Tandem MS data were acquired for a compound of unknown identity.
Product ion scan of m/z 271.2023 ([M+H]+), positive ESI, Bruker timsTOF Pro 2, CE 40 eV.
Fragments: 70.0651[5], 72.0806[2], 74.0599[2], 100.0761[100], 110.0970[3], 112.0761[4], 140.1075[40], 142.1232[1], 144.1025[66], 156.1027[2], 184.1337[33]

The [M+H]+ assignment implies a neutral mass of 271.2023 - 1.0073 = 270.1950 Da.
Note: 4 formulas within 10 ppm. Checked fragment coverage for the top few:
C14H26N2O3 +2.5 ppm, 99%
C12H23FN6 -6.7 ppm, 3%
C14H26F4 -7.6 ppm, 0%
C7H23FN8O2 +8.2 ppm, 0%
Checked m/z 144.1025 again - fits C7H14NO2+ under C14H26N2O3, nothing fits under C12H23FN6.
Most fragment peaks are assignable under C14H26N2O3, so it is kept (+2.5 ppm, RDBE 3).
Diagnostic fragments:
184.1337 C10H18NO2+, loss of morpholine (C4H9NO)
144.1025 C7H14NO2+, loss of C7H13NO
140.1075 C8H14NO+, loss of C6H13NO2
112.0761 C6H10NO+, loss of C8H17NO2
100.0761 C5H10NO+, loss of C9H17NO2; methylene-morpholinium
70.0651 C4H8N+, loss of C10H19NO3
Annotation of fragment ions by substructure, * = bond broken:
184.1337 *CC(O)CN1CCOC2(CCC2)C1
144.1025 *CC(O)CN1CCOCC1
140.1075 *CN1CCOC2(CCC2)C1
112.0761 *C(*)CN1CCOCC1
Formula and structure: C14H26N2O3; OC(CN1CCOCC1)CN1CCOC2(CCC2)C1
